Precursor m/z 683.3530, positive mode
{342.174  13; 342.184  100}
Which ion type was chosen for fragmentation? [2M+H]+
Enter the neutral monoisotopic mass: 341.1739
Best-fit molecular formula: C19H23N3O3
Instrument: Bruker timsTOF Pro 2
Energy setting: 20 eV
Collision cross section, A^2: 278.6
